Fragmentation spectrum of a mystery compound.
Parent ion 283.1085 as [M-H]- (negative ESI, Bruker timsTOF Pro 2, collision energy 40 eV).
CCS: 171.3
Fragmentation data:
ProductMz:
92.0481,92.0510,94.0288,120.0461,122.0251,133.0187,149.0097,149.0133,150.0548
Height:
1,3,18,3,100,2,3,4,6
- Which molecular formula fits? C16H16N2O3
- What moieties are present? amide, aniline nitrogen, benzene ring
- Proposed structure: O=C(CNc1ccccc1)Nc1cccc2c1OCCO2
